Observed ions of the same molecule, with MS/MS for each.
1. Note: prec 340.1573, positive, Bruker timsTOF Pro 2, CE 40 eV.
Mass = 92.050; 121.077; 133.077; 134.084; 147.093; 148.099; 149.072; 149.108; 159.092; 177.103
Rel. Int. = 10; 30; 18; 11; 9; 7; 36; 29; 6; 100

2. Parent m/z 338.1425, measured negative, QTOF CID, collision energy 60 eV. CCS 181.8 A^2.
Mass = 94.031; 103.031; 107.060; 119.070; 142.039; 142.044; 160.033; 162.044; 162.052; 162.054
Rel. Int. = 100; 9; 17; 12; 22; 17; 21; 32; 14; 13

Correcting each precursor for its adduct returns 339.1500 from 340.1573 as [M+H]+, 339.1498 from 338.1425 as [M-H]-.
{"formula": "C18H18FN5O", "fragments": "from the [M+H]+ precursor, 177.103 C10H13N2O+; 159.092 C10H11N2+; 149.072 C8H9N2O+", "smiles": "Fc1cccc2c(NCc3cccnc3N3CCOCC3)ncnc12"}
